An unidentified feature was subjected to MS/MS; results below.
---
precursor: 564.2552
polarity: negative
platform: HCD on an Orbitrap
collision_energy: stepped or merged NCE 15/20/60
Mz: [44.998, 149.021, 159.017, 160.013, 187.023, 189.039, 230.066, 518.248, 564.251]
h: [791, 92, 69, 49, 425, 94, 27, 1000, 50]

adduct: [M+HCOO]-
formula: C25H32F3N7O2
class: Phenylpiperidines
smiles: CC(=O)N1CCN(CCOc2ccc(C3CCN(C4=Nn5c(nnc5C(F)(F)F)CC4)CC3)cc2)CC1
